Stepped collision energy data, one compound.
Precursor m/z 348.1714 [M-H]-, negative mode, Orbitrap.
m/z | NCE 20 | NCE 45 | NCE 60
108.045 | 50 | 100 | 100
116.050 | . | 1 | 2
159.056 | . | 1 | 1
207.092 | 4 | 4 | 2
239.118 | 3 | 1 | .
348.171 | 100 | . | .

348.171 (C21H22N3O2-) rules the low-energy spectrum, and 108.045 (C6H6NO-) rules the high-energy one.
Q: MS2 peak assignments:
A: 108.045 C6H6NO-
Q: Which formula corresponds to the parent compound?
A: C21H23N3O2
Q: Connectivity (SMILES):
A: Cc1cc(OCC2CCN(C(=O)c3cc4ccccc4[nH]3)CC2)ccn1
